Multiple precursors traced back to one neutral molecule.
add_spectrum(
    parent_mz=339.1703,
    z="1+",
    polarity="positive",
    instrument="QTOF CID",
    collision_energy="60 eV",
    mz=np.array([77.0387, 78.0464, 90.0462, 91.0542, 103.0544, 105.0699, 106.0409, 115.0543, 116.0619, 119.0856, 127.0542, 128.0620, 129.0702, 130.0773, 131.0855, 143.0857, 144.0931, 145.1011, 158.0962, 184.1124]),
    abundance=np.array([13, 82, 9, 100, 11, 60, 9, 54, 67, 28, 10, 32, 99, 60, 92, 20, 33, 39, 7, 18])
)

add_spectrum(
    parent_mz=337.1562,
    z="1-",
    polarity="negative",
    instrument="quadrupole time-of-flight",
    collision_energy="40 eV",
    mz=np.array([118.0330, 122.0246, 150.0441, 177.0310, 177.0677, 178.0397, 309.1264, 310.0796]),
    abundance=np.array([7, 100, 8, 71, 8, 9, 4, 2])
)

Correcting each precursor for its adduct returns 338.1630 from 339.1703 as [M+H]+, 338.1635 from 337.1562 as [M-H]-.
Q: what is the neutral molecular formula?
C20H22N2O3
Interpreted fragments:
from the [M+H]+ precursor, 131.0855 C10H11+, 129.0702 C10H9+, 116.0619 C9H8+, 91.0542 C7H7+, 78.0464 C6H6+
Elucidated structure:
c1(C)cc(C)cc(C2(C(=O)NCc3ccc([N+](=O)[O-])cc3)CCC2)c1
Name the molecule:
1-(3,5-dimethylphenyl)-N-[(4-nitrophenyl)methyl]cyclobutane-1-carboxamide
